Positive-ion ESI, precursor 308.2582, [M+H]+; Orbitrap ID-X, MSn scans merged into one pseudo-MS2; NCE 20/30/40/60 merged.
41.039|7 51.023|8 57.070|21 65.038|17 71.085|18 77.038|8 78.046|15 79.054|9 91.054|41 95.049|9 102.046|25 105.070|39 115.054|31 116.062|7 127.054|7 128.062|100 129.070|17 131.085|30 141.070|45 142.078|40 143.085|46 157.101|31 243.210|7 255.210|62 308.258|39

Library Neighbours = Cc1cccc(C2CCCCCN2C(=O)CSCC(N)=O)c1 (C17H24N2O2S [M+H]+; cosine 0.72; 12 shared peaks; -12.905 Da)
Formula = C19H33NO2
Fragments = 255.210 C19H27+, 157.101 C12H13+, 143.085 C11H11+, 142.078 C11H10+, 141.070 C11H9+, 115.054 C9H7+, 105.070 C8H9+, 91.054 C7H7+
Diagnostic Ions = 91.054 = benzyl/tropylium; 57.070 = butyl cation
Class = Organonitrogen compounds / Amines
Name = Fingolimod
Smiles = CCCCCCCCc1ccc(CCC(N)(CO)CO)cc1
